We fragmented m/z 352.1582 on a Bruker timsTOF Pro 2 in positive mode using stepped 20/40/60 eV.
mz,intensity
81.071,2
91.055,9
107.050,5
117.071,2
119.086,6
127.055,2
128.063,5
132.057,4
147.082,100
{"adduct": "[M+H]+", "fragments": "147.082 C10H11O+, 128.063 C10H8+, 119.086 C9H11+, 107.050 C7H7O+, 91.055 C7H7+", "diagnostic_ions": "107.050 = hydroxybenzyl; 91.055 = benzyl/tropylium", "formula": "C18H25NO4S", "rdbe": "7", "groups": "sulfonamide, benzene ring", "smiles": "O=S(=O)(CCc1ccc2c(c1)CCO2)N1CCOCC2(CCC2)C1"}
